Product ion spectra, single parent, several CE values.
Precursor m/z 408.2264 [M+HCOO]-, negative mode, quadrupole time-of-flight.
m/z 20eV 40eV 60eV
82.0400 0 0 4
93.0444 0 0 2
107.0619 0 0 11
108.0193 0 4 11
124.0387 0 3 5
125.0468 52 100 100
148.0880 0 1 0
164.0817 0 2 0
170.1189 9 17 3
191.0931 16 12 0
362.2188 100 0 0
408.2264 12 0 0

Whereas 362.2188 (C18H28N5O3-) is the most intense fragment under gentle conditions, 125.0468 (C4H5N4O-) prevails under harsh ones.
FORMULA	C18H29N5O3
SMILES	CCCC1CC(C(=O)N2CCC(n3cnc(C(N)=O)c3N)CC2)CCO1
NAME	5-amino-1-[1-(2-propyloxane-4-carbonyl)piperidin-4-yl]-1H-imidazole-4-carboxamide
